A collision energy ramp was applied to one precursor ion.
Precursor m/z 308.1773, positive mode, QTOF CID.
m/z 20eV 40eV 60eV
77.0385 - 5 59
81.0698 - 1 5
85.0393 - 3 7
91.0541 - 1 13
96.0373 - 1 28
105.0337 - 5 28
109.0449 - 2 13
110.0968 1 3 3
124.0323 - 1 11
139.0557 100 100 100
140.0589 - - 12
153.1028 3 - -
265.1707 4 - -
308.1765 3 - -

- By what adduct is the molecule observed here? [M+H]+
- Which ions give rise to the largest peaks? 139.0557 C8H8FO+; 109.0449 C7H6F+; 105.0337 C7H5O+; 96.0373 C6H5F+; 91.0541 C7H7+; 77.0385 C6H5+
- State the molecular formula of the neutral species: C16H22FN3O2
- Please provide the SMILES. C1N(C(=O)NCc2ccc(OC)c(F)c2)CC(N)C12CCC2
